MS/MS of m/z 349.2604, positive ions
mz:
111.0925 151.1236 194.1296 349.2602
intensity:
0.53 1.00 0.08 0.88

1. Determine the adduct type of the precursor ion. [M+H]+
2. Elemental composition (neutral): C19H32N4O2
3. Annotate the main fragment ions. 194.1296 C10H16N3O+, 151.1236 C9H15N2+, 111.0925 C6H11N2+
4. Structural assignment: c1(C(CC)NC(=O)NC2CC(OCC)C23CCC3)c(C)nn(C)c1C
5. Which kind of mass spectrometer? Bruker timsTOF Pro 2
6. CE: 20 eV
7. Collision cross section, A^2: 196.2
